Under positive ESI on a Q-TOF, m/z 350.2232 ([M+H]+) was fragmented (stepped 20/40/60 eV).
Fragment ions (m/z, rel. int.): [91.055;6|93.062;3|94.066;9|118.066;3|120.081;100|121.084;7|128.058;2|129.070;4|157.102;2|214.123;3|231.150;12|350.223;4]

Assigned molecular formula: C22H27N3O
Groups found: urea, benzene ring, pyridine, pyrrolidine
Proposed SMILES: CC(Cc1ccncc1)NC(=O)N1CC(c2ccccc2)C2(CCC2)C1
